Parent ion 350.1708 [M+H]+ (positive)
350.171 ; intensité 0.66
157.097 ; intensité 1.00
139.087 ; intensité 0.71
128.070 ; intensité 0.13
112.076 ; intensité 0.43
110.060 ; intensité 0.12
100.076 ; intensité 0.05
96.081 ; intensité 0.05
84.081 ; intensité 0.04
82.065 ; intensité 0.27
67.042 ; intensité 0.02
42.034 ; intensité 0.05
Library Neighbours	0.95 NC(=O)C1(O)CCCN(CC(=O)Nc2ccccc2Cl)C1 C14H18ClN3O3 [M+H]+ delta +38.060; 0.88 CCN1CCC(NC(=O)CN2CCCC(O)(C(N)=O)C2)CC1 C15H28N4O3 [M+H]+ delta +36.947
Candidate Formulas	C15H25F2N3O2S (-0.1 ppm), C17H23N3O5 (-0.7 ppm), C14H27ClF3NO3 (+1.1 ppm), C10H26ClF2N7S (+2.4 ppm); 26 CHNOPSFCl formulas within 5 ppm
Formula	C17H23N3O5
Fragments	157.097 C7H13N2O2+; 139.087 C7H11N2O+; 128.070 C6H10NO2+; 112.076 C6H10NO+; 110.060 C6H8NO+; 100.076 C5H10NO+; 82.065 C5H8N+; 42.034 C2H4N+
Rdbe	8
Groups	ester; amide; alcohol; methoxy; tertiary amine; benzene ring; piperidine
Smiles	COC(=O)c1ccccc1N(C)C(=O)CN1CCCC(O)(C(N)=O)C1
Instrument	Orbitrap ID-X, MSn scans merged into one pseudo-MS2
Collision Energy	NCE 15/20/30/40/60 merged
